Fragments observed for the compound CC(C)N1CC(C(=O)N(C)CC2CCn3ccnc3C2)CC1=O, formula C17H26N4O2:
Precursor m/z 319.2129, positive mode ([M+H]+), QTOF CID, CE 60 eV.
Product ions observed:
# intense (above 30% of base peak)
121.0766 [C7H9N2+]; 135.0923 [C8H11N2+]
# moderate (5-30%)
81.0449 [C4H5N2+]; 84.0447 [C4H6NO+]; 107.0607 [C6H7N2+]; 119.0610 [C7H7N2+]; 120.0683 [C7H8N2+]; 159.0919 [C10H11N2+]; 166.1342 [C9H16N3+]; 186.1023 [C11H12N3+]; 202.1340 [C12H16N3+]; 220.1445 [C12H18N3O+]
Collision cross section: 167.4
